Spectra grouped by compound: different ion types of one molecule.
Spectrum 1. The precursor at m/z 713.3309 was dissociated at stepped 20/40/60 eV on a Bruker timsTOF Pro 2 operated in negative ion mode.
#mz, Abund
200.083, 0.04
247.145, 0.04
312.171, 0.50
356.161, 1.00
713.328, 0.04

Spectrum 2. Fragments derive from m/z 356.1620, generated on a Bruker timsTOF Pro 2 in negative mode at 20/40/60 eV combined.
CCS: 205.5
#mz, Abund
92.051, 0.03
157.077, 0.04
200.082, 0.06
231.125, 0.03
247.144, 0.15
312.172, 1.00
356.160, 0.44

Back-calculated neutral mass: 357.1691 from 713.3309 as [2M-H]-; 357.1693 from 356.1620 as [M-H]-.
1. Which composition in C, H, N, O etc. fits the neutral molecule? C19H23N3O4
2. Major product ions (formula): from the [M-H]- precursor, 312.172 C18H22N3O2-, 231.125 C14H17NO2-, 200.082 C11H10N3O-, 157.077 C10H9N2-
3. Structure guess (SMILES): Cc1c(C(=O)O)cnn1-c1ccc(C(=O)NCC2CCCCC2O)cc1
